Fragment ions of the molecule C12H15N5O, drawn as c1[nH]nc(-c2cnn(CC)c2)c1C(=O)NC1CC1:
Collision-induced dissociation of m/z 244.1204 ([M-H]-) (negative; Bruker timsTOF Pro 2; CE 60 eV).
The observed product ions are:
89.014|0.18
105.032|1.00
117.047|0.10
131.036|0.48
132.044|0.08
132.068|0.09
133.029|0.08
133.049|0.08
159.031|0.07
CCS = 163.8
